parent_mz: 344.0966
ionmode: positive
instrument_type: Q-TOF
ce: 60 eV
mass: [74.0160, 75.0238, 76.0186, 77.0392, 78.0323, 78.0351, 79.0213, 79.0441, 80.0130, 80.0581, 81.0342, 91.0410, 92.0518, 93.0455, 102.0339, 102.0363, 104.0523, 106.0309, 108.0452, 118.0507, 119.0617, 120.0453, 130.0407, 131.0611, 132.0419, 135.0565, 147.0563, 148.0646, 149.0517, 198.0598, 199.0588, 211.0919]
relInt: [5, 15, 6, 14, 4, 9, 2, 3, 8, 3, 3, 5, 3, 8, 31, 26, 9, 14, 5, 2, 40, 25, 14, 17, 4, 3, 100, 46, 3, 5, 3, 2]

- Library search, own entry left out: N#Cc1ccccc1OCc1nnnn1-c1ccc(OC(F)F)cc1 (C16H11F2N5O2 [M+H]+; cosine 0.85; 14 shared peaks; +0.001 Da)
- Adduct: [M+H]+
- Formulas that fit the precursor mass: C11H23ClN3O3PS (+2.0 ppm), C7H18Cl2F3N7O (-2.5 ppm), C16H11F2N5O2 (+3.6 ppm), C10H13N7O7 (+4.9 ppm), C13H24Cl2NO3P (+6.5 ppm); 80 CHNOPSFCl formulas within 10 ppm
- Formula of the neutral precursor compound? C16H11F2N5O2
- Main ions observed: 102.0339 C7H4N+
- Annotated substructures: nitrile; benzene ring
- Give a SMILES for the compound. N#Cc1ccc(OCc2nnnn2-c2ccc(OC(F)F)cc2)cc1
